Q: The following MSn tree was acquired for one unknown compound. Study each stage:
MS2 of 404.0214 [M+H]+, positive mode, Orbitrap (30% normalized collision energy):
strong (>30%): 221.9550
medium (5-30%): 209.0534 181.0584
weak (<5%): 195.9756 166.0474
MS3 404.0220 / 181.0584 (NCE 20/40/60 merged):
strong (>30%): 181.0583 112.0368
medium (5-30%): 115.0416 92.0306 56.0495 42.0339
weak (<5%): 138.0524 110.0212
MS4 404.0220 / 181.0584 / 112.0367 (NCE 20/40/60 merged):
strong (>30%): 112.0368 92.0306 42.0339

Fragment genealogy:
C15H14BrF3N3O2+, minus C9H6BrNO gives C6H8F3N2O+, minus C3H3NO gives C3H5F3N+
Top-ranked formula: C15H13BrF3N3O2. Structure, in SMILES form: O=C(NC1CCN(CC(F)(F)F)C1=O)c1[nH]c2ccccc2c1Br.
